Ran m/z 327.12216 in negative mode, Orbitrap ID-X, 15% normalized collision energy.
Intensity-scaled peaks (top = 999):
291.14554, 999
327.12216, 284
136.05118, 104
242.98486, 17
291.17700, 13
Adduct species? [M+Cl]-. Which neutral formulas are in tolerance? C12H22F2N4S (-1.9 ppm), C14H20N4O3 (-2.7 ppm), C14H23ClF2N2 (+3.3 ppm); 8 CHNOPSFCl formulas within 5 ppm. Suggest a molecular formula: C14H20N4O3. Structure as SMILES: CC1(C)CC(NC(=O)Nc2ccc(C(N)=O)nc2)CCO1.
